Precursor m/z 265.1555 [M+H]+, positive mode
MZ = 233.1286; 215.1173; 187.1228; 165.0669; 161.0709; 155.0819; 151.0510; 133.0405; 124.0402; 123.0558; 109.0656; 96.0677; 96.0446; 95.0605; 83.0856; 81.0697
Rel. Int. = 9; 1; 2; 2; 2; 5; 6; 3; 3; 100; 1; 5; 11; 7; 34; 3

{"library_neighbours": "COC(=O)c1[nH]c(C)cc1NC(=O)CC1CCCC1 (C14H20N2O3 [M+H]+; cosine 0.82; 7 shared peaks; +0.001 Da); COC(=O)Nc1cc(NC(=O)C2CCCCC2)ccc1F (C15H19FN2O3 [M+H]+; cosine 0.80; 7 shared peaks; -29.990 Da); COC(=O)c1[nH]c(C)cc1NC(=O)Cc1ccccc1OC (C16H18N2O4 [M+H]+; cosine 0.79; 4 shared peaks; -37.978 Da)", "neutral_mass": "264.1474", "candidate_formulas": "C12H25O4P (-3.1 ppm), C14H20N2O3 (+3.1 ppm), C9H21ClN6O (+6.4 ppm); 13 CHNOPSFCl formulas within 10 ppm", "formula": "C14H20N2O3", "precursor_ion": "C14H21N2O3+", "fragments": "233.1286 C13H17N2O2+; 155.0819 C7H11N2O2+; 151.0510 C7H7N2O2+; 123.0558 C6H7N2O+; 96.0677 C5H8N2+; 96.0446 C5H6NO+; 95.0605 C5H7N2+; 83.0856 C6H11+", "neutral_losses": "CH4O (methanol) to 233.1286", "smiles": "COC(=O)c1cc(NC(=O)C2CCCCC2)cn1C", "instrument": "Bruker timsTOF Pro 2", "collision_energy": "40 eV", "ccs": "166.4"}
